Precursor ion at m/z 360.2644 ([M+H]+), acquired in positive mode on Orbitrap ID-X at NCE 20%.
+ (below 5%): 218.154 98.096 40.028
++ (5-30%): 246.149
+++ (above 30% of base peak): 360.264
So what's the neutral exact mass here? 359.2573. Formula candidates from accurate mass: C21H33N3O2 (-0.4 ppm), C11H31F2N9O2 (+0.7 ppm), C16H34ClN7 (+2.0 ppm), C14H33N9S (-2.3 ppm), C16H33F4N3O (+3.2 ppm); 7 CHNOPSFCl formulas within 5 ppm. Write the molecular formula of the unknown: C21H33N3O2. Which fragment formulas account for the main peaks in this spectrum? 246.149 C15H20NO2+, 218.154 C14H20NO+. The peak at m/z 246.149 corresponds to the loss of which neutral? C6H14N2. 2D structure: Cc1ccccc1OCC(=O)N1CCC(CN2CCN(C)CC2C)CC1.
